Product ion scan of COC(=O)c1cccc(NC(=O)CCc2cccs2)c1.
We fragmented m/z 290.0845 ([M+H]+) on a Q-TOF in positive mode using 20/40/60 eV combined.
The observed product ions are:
92.0496(34);
93.0575(62);
97.0109(1000);
99.0067(52);
111.0267(69);
120.0446(46);
139.0218(31);
152.0708(206);
154.0674(38);
168.0813(44);
169.0886(41);
258.0589(430);
290.0842(30)
CCS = 167.1
